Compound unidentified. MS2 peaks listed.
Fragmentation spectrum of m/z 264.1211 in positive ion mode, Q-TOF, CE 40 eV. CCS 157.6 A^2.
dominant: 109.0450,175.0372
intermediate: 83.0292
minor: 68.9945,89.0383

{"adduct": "[M+H]+", "formula": "C12H16F3NO2", "smiles": "FC(F)(F)Oc1cccc(CNC(CC)CO)c1", "name": "(2S)-2-({[3-(trifluoromethoxy)phenyl]methyl}amino)butan-1-ol"}
